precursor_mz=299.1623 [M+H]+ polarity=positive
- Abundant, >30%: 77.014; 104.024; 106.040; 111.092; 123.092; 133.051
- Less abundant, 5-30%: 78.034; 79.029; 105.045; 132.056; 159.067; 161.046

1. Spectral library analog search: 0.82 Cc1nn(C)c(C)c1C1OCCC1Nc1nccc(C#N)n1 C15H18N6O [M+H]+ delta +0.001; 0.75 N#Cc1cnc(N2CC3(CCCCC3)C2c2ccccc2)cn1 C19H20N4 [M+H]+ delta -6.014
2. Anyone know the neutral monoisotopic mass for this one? 298.1542
3. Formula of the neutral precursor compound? C15H18N6O
4. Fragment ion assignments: 133.051 C6H5N4+; 106.040 C5H4N3+; 104.024 C5H2N3+
5. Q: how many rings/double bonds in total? 10
6. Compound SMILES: n1cc(NC2CCOC2c2c(C)nn(C)c2C)ncc1C#N
7. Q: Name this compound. 5-{[(2R,3S)-2-(1,3,5-trimethyl-1H-pyrazol-4-yl)oxolan-3-yl]amino}pyrazine-2-carbonitrile
8. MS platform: Bruker timsTOF Pro 2
9. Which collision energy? 60 eV
10. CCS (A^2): 172.7
